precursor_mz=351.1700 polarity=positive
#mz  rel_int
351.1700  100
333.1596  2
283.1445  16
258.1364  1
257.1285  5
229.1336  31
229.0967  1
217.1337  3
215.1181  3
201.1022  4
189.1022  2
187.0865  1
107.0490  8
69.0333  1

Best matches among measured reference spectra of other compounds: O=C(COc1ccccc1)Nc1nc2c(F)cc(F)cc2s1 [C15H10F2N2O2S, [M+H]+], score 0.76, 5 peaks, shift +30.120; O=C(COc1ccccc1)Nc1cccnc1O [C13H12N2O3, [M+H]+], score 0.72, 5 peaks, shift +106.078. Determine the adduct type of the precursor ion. [M+H]+. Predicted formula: C21H22N2O3. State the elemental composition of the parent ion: C21H23N2O3+. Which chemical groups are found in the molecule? amide, benzene ring. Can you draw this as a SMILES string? O=C(C1CC1)N1CCCc2ccc(NC(=O)COc3ccccc3)cc21. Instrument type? Orbitrap ID-X. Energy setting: NCE 20.
